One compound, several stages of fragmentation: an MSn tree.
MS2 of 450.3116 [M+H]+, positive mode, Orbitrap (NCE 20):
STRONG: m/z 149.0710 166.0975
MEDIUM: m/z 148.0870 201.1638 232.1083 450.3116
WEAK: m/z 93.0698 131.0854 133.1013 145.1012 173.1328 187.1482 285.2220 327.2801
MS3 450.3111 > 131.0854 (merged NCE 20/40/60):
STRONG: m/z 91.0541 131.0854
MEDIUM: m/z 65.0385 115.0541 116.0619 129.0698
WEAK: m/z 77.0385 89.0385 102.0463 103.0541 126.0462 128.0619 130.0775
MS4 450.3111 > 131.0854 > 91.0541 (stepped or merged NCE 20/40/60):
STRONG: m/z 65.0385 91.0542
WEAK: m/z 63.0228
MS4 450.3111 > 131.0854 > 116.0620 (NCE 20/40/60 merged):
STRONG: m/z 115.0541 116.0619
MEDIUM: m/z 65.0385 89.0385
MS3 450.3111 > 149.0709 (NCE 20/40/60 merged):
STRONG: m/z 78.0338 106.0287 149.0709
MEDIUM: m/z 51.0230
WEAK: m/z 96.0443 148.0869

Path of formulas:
C28H40N3O2+ -(C18H29N3O2)-> C10H11+ -(C3H4)-> C7H7+
C28H40N3O2+ -(C18H29N3O2)-> C10H11+ -(CH3)-> C9H8+
C28H40N3O2+ -(C20H31NO)-> C8H9N2O+
{"formula": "C28H39N3O2", "smiles": "c1ccncc1C(=O)NCCNC(=O)CCCC=CCC=CCC=CCC=CCC=CCC", "name": "Nicodicosapent"}
